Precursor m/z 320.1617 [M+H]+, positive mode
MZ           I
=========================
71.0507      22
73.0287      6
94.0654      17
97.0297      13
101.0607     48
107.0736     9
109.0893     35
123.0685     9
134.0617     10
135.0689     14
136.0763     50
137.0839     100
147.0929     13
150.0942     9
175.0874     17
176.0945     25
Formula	C16H21N3O4
Name	3-{[5-(3-methoxyoxolan-3-yl)-1,3,4-oxadiazol-2-yl]methoxy}-N,N-dimethylaniline
Smiles	COC1(c2nnc(COc3cccc(N(C)C)c3)o2)CCOC1
Instrument	Bruker timsTOF Pro 2
Collision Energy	40 eV
Ccs	166.3
